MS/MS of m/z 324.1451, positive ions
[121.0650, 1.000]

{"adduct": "[M+H]+", "formula": "C16H21NO6", "rdbe": "7", "smiles": "c1(COC(C)C(=O)N2CCOC(C(=O)O)C2)cccc(OC)c1", "instrument": "Bruker timsTOF Pro 2", "collision_energy": "20 eV", "ccs": "231.0"}
